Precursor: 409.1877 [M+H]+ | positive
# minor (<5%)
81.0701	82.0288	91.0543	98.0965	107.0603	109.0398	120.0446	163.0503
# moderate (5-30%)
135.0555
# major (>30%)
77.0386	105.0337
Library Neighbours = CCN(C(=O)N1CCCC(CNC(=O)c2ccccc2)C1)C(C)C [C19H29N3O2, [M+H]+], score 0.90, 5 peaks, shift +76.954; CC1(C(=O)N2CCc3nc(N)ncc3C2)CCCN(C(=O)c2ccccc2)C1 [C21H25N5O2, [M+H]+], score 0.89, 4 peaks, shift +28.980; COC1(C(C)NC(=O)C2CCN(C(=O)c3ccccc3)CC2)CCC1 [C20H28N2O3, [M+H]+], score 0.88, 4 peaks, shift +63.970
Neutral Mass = 408.1798
Formula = C22H24N4O4
Fragments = 135.0555 C7H7N2O+, 107.0603 C6H7N2+, 105.0337 C7H5O+, 98.0965 C6H12N+, 77.0386 C6H5+
Diagnostic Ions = 105.0337 = benzoyl; 77.0386 = phenyl
Smiles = O=C(NCC1CCCN(C(=O)CCc2nc(-c3ccoc3)no2)C1)c1ccccc1
Name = N-[(1-{3-[3-(furan-3-yl)-1,2,4-oxadiazol-5-yl]propanoyl}piperidin-3-yl)methyl]benzamide
Instrument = Bruker timsTOF Pro 2
Collision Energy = 60 eV
Ccs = 188.7
